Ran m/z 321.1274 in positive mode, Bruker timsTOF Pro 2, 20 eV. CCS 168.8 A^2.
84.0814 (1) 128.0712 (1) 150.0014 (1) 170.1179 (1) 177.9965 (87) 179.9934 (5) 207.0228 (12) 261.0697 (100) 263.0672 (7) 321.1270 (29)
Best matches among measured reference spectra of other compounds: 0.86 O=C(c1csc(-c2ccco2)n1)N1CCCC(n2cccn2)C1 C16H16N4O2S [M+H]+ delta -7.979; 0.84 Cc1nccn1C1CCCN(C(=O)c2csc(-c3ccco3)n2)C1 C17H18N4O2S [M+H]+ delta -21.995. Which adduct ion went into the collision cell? [M+H]+. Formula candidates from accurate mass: C16H20N2O3S (+2.1 ppm), C13H18F6O2 (-3.0 ppm), C11H21ClN6OS (+4.7 ppm), C9H21FN2O9 (-9.3 ppm), C13H22Cl2N4O (+9.5 ppm); 55 CHNOPSFCl formulas within 10 ppm. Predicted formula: C16H20N2O3S. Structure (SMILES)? CCCOC1CCCN(C(=O)c2ncoc2-c2cccs2)C1. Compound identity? 3-propoxy-1-[5-(thiophen-2-yl)-1,3-oxazole-4-carbonyl]piperidine.
